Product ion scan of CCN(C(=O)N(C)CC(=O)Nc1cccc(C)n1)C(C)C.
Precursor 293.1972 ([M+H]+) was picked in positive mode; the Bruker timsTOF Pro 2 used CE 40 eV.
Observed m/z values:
72.045 = 0.87 "C3H6NO+"
92.050 = 0.13 "C6H6N+"
109.077 = 0.08 "C6H9N2+"
114.092 = 0.46 "C6H12NO+"
121.078 = 0.10 "C7H9N2+"
135.056 = 1.00 "C7H7N2O+"
149.072 = 0.12 "C8H9N2O+"
185.129 = 0.08 "C9H17N2O2+"
CCS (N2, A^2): 171.6
